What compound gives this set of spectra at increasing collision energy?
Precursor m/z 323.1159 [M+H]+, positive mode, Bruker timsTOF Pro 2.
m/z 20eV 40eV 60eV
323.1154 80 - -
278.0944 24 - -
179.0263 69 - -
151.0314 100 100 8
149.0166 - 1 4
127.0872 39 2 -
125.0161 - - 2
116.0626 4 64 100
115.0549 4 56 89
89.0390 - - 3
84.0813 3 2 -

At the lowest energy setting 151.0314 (C9H8Cl+) is the base peak; at the highest, 116.0626 (C9H8+) is.
Fragments: 278.0944 C15H17ClNO2+, 179.0263 C10H8ClO+, 151.0314 C9H8Cl+, 127.0872 C6H11N2O+, 116.0626 C9H8+, 115.0549 C9H7+
Formula: C16H19ClN2O3
Smiles: NC(=O)C1(O)CCCN(C(=O)C2(c3cccc(Cl)c3)CC2)C1
